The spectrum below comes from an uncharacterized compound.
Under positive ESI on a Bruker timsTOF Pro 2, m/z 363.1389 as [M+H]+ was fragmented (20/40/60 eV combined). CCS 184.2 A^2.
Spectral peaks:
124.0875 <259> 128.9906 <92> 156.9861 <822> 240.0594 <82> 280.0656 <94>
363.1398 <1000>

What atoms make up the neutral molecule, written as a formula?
C18H20ClFN4O
Elucidated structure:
O=C(c1cccc(Cl)c1F)N1CCCCC1c1nnc2n1CCCC2
